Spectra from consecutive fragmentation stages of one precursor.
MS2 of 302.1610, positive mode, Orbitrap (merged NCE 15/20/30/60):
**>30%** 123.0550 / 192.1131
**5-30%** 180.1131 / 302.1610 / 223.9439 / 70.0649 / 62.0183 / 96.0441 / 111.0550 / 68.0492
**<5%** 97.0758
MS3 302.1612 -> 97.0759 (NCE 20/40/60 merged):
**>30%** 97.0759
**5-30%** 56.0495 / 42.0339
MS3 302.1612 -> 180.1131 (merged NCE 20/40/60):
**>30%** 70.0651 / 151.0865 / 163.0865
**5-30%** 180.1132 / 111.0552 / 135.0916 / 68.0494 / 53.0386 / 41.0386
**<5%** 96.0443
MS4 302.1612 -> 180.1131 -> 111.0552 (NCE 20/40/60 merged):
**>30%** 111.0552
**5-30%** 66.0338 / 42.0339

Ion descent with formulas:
C15H20N5O2+ -(C10H11N3O2)-> C5H9N2+
C15H20N5O2+ -(C6H6N2O)-> C9H14N3O+ -(C4H7N)-> C5H7N2O+
1. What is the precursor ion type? [M+H]+
2. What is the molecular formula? C15H19N5O2
3. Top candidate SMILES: Cc1ccc(OC2CCN(C(=O)c3c(C)n[nH]c3C)C2)nn1
